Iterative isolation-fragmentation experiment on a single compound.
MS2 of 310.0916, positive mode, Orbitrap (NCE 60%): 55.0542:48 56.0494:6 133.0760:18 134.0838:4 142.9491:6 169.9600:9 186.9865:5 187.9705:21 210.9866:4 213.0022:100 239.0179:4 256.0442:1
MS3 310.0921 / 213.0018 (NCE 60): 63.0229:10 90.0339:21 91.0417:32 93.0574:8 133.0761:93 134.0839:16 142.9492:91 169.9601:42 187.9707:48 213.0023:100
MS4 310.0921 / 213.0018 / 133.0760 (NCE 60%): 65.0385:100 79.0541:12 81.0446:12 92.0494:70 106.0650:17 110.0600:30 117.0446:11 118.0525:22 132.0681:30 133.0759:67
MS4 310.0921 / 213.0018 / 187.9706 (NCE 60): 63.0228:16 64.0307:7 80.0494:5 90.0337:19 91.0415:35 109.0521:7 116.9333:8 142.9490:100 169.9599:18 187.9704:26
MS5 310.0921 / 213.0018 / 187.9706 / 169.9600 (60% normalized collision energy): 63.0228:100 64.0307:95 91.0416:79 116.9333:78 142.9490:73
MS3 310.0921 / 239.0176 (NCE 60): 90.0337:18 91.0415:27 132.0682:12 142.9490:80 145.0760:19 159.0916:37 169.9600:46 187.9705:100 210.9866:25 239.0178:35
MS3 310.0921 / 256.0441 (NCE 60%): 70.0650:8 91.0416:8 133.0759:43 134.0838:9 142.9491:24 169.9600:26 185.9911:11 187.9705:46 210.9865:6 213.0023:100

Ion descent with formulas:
C14H21BrN3+, minus C6H11N gives C8H10BrN2+, minus BrH gives C8H9N2+
C14H21BrN3+, minus C4H9N gives C10H12BrN2+
C14H21BrN3+, minus C4H6 gives C10H15BrN3+
- Precursor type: [M+H]+
- What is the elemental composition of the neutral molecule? C14H20BrN3
- Can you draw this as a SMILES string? Cc1nc(N2CCN(CC3CC3)CC2)ccc1Br
